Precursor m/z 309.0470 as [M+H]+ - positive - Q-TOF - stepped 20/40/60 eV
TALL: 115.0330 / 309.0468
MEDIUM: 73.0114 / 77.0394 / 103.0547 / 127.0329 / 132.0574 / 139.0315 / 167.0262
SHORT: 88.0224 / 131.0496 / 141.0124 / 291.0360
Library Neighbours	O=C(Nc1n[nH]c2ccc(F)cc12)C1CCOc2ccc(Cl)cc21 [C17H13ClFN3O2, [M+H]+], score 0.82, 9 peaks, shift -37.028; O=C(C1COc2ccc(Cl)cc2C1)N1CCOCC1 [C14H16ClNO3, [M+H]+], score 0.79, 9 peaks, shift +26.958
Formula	C14H13ClN2O2S
Fragments	139.0315 C8H8Cl+; 115.0330 C4H7N2S+; 103.0547 C8H7+
Groups	amide, benzene ring, thiazole, aryl chloride
Smiles	Cc1cnc(NC(=O)C2COc3ccc(Cl)cc3C2)s1
